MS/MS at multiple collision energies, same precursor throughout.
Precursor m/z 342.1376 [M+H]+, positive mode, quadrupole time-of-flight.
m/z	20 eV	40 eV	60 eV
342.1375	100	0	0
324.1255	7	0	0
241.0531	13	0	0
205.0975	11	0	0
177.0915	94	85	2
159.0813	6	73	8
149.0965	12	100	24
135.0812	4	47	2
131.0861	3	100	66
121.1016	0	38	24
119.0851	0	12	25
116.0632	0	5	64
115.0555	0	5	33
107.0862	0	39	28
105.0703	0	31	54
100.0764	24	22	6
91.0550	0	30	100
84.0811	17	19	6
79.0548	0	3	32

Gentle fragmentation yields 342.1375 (C16H24NO5S+) as the main ion, while stronger fragmentation makes 91.0550 (C7H7+) the main ion.
Fragments: 241.0531 C11H13O4S+, 177.0915 C11H13O2+, 159.0813 C11H11O+, 149.0965 C10H13O+, 135.0812 C9H11O+, 131.0861 C10H11+, 121.1016 C9H13+, 119.0851 C9H11+
Formula: C16H23NO5S
Smiles: Cc1cc(C)c(S(=O)(=O)N2CCC(O)C2C)c(C)c1CC(=O)O
Name: rac-2-(3-{[(2R,3R)-3-hydroxy-2-methylpyrrolidin-1-yl]sulfonyl}-2,4,6-trimethylphenyl)acetic acid
